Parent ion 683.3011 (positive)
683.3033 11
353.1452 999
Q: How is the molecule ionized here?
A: [2M+Na]+
Q: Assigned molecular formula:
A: C16H21F3N2O2
Q: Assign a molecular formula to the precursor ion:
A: C32H42F6N4NaO4+
Q: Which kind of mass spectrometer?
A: Bruker timsTOF Pro 2
Q: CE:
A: stepped 20/40/60 eV
Q: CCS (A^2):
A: 255.0
